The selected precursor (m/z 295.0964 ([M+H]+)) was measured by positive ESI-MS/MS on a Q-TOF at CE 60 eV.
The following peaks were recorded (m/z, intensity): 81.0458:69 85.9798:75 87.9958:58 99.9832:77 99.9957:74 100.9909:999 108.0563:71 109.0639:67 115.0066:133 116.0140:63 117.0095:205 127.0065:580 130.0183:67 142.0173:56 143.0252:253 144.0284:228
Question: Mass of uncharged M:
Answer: 294.0884
Question: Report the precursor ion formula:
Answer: C13H16ClN4O2+
Question: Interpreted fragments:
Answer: 130.0183 C4H5ClN3+, 115.0066 C4H4ClN2+, 109.0639 C7H9O+
Question: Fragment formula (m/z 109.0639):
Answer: C7H9O+
Question: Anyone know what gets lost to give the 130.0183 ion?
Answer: C9H11NO2
Question: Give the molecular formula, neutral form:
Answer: C13H15ClN4O2
Question: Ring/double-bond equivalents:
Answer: 8
Question: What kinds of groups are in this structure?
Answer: morpholine, furan, pyrimidine, aryl chloride
Question: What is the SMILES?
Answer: Cc1ccc(C2CN(c3ncnc(N)c3Cl)CCO2)o1
Question: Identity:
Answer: 5-chloro-6-[2-(5-methylfuran-2-yl)morpholin-4-yl]pyrimidin-4-amine
